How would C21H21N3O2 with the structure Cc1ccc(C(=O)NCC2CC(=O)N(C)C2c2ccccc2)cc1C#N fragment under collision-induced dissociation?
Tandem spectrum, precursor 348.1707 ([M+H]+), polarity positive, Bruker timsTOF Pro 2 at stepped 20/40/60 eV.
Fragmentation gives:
176.1076 100 C11H14NO+
144.0449 85 C9H6NO+
116.0496 42 C8H6N+
348.1713 32 C21H22N3O2+
188.1074 22 C12H14NO+
91.0542 21 C7H7+
89.0384 19 C7H5+
131.0856 17 C10H11+
